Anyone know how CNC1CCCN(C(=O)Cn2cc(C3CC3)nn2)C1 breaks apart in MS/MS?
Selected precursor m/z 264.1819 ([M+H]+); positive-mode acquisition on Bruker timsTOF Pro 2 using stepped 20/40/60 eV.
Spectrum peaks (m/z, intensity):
- Big peaks (>30%): 84.0814 [C5H10N+] / 94.0664 [C6H8N+] / 205.1332
- Mid-size peaks (5-30%): 82.0657 [C5H8N+] / 113.1068 [C6H13N2+] / 115.1235 [C6H15N2+] / 122.0610 [C7H8NO+] / 125.1082 [C7H13N2+] / 153.1017 [C8H13N2O+] / 155.1189 [C8H15N2O+] / 236.1766 / 264.1817 [C13H22N5O+]
